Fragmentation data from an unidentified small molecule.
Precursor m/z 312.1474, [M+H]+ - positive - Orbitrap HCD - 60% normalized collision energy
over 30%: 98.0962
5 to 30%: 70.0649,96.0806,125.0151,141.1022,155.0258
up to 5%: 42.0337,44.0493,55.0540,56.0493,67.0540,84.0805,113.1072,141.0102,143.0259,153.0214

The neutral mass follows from [M+H]+ as 312.1474 - 1.0073 = 311.1401 Da.
Formula: C15H22ClN3O2, +0.2 ppm, RDBE 6 (one of 12 candidates at 5 ppm).
Going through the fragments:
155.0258 C8H8ClO+, loss of C7H15N3O
141.1022 C7H13N2O+, loss of C8H10ClNO
125.0151 C7H6Cl+, loss of C8H17N3O2; chlorobenzyl
98.0962 C6H12N+, loss of C9H11ClN2O2
96.0806 C6H10N+, loss of C9H13ClN2O2
70.0649 C4H8N+, loss of C11H15ClN2O2; pyrrolinium (proline/pyrrolidine immonium)
Cleaved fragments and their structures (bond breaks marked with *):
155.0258 *Cc1ccc(Cl)cc1OC
141.1022 *C(=O)NCC1CCCN1C
125.0151 *Cc1ccc(Cl)cc1*
98.0962 *CC1CCCN1C
Output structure COc1cc(Cl)ccc1CNC(=O)NCC1CCCN1C, formula C15H22ClN3O2.
